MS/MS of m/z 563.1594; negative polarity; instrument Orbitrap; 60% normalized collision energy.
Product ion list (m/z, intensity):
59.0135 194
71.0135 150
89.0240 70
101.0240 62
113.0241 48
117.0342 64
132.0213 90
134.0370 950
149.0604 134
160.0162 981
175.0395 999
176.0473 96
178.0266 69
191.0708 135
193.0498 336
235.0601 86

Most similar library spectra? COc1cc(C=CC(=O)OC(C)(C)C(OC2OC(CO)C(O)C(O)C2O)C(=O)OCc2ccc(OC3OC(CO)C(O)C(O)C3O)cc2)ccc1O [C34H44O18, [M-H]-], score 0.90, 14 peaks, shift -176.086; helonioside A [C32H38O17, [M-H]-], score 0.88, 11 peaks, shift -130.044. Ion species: [M+HCOO]-. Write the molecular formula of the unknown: C22H30O14. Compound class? Hydroxycinnamic acids and derivatives. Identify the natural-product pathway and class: Shikimates and Phenylpropanoids; Phenylpropanoids (C6-C3); Cinnamic acids and derivatives. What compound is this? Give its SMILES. COc1cc(C=CC(=O)OCC2OC(OC3(CO)OC(CO)C(O)C3O)C(O)C(O)C2O)ccc1O. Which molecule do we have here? Arillatose B. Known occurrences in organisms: Beta vulgaris.
